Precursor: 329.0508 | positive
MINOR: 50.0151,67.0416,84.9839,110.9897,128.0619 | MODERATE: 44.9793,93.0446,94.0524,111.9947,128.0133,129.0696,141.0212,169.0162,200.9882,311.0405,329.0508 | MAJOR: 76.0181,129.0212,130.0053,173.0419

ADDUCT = [M+H]+
FORMULA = C17H13ClN2OS
FRAGMENTS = 173.0419 C11H9S+; 169.0162 C7H6ClN2O+; 129.0212 C5H6ClN2+; 76.0181 C5H2N+; 44.9793 CHS+
GROUPS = amide; thioether; benzene ring; pyridine; aryl chloride
SMILES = O=C(CSc1ccc2ccccc2c1)Nc1ccc(Cl)cn1
NAME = N-(5-chloro-2-pyridinyl)-2-(2-naphthylsulfanyl)acetamide
INSTRUMENT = Orbitrap ID-X, MSn scans merged into one pseudo-MS2
COLLISION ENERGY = merged NCE 20/30/40/60
